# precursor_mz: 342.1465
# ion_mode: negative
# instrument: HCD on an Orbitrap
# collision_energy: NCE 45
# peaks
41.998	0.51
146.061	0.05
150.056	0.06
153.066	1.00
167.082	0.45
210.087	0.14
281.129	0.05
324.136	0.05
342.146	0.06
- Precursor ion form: [M-H]-
- Possible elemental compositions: C11H21N9O2S (-0.3 ppm), C11H27ClN5O3P (-0.7 ppm), C12H27Cl2N5O2 (-1.2 ppm), C18H21N3O4 (+1.7 ppm), C12H23F2N3O6 (-5.0 ppm); 24 CHNOPSFCl formulas within 5 ppm
- Molecular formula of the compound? C18H21N3O4
- Interpreted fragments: 167.082 C8H11N2O2-, 153.066 C7H9N2O2-, 41.998 CNO-
- Diagnostic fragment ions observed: 41.998 = cyanate
- What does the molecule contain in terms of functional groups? amide; imide; alcohol; urea; benzene ring
- Predicted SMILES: O=C(CN1C(=O)NC2(CCCC2)C1=O)NC1c2ccccc2CC1O
